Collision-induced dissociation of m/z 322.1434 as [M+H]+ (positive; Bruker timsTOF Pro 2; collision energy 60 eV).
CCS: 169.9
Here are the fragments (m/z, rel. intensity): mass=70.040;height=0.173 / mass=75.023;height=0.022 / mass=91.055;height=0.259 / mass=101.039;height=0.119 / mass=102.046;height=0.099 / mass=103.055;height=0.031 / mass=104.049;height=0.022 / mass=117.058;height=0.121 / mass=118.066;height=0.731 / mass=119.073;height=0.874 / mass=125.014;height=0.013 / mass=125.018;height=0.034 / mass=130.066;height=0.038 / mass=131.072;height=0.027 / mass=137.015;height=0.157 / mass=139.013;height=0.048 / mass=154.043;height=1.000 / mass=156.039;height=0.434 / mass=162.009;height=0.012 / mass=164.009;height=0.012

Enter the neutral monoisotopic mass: 321.1356
Which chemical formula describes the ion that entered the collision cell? C15H21ClN5O+
Major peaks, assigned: 154.043 C8H9ClN+, 137.015 C8H6Cl+, 119.073 C8H9N+, 118.066 C8H8N+, 117.058 C8H7N+, 101.039 C8H5+, 91.055 C7H7+, 70.040 C2H4N3+
Fragment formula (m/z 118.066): C8H8N+
Name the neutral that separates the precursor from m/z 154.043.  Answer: C7H12N4O
Hallmark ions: 125.018 = chlorobenzyl; 91.055 = benzyl/tropylium
Which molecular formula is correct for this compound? C15H20ClN5O
Sum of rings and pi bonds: 8
Which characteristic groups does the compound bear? amide; tertiary amine; benzene ring; aryl chloride
Best-matching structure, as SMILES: CN(C)C(CNC(=O)CCn1cncn1)c1ccccc1Cl
